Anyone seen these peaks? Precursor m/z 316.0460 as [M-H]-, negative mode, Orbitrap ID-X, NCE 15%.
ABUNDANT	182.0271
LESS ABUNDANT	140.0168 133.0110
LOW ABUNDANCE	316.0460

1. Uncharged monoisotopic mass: 317.0544
2. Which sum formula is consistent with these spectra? C16H15NO2S2
3. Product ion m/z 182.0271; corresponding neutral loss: C8H6S
4. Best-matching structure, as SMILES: CC(O)(CNC(=O)c1ccsc1)c1cc2ccccc2s1
